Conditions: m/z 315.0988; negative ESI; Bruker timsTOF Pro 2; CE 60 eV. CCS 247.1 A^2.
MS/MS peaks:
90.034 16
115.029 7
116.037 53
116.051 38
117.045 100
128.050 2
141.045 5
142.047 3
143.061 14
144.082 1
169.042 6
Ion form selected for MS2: [M-H]-. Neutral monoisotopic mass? 316.1073. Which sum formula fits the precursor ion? C17H11N6O-. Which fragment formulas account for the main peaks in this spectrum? 169.042 C10H5N2O-, 143.061 C9H7N2-, 141.045 C9H5N2-, 90.034 C6H4N-. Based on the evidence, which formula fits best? C17H12N6O. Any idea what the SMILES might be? O=C(Nc1cnc2ccccc2c1)c1cccc(-n2cnnn2)c1. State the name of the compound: N-(quinolin-3-yl)-3-(1H-1,2,3,4-tetrazol-1-yl)benzamide.
